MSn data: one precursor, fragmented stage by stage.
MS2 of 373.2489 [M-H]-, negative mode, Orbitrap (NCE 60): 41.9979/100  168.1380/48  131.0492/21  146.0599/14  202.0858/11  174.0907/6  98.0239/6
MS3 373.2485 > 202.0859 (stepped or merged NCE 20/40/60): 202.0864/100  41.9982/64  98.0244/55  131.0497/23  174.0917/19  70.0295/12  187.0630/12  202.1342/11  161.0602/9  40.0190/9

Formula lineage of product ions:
C22H33N2O3- -(C10H21NO)-> C12H12NO2-
formula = C22H34N2O3
smiles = CC(CO)NC(=O)C(Cc1ccccc1)NC(=O)C1CCC(C(C)C)CC1
